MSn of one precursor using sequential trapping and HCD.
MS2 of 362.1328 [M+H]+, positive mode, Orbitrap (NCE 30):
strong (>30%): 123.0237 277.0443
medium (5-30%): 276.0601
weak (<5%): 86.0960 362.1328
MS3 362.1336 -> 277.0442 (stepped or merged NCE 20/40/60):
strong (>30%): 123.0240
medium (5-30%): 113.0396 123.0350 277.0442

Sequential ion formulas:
C18H21FN3O2S+ -(C5H11N)-> C13H10FN2O2S+
1. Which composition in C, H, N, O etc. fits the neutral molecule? C18H20FN3O2S
2. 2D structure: c1(CCC(=O)NC2CCCC2)csc(NC(=O)c2ccc(F)cc2)n1
